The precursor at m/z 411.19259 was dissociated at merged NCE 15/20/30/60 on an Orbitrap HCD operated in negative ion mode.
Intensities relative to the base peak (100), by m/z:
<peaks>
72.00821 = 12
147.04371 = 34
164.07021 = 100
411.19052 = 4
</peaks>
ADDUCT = [M-H]-
FORMULA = C23H28N2O5
SMILES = COc1ccc(C2(CNC(=O)NC(Cc3ccccc3)C(=O)O)CCOCC2)cc1
